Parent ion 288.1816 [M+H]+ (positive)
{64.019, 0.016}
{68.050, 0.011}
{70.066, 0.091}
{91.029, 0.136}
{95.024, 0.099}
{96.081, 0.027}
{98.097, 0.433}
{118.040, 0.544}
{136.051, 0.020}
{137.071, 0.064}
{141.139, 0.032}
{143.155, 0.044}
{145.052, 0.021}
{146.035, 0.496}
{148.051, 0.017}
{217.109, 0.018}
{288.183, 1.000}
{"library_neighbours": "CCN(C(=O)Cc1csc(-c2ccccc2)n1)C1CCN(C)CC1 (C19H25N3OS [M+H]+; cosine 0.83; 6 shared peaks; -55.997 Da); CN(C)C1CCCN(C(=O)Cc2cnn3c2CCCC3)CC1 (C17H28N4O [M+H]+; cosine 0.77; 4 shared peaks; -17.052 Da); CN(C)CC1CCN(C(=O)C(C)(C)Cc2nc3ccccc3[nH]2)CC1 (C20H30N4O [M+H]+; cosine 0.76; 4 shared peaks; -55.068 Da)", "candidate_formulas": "C15H29NS2 (+0.6 ppm), C15H21N5O (-1.0 ppm), C10H21F4N5 (+3.5 ppm), C13H26N3O2P (-6.8 ppm); 10 CHNOPSFCl formulas within 10 ppm", "formula": "C15H21N5O", "diagnostic_ions": "70.066 = pyrrolinium (proline/pyrrolidine immonium)", "smiles": "CCN1CCC(N(CC)C(=O)c2cncc3nc[nH]c23)C1", "instrument": "Bruker timsTOF Pro 2", "collision_energy": "stepped 20/40/60 eV", "ccs": "168.9"}
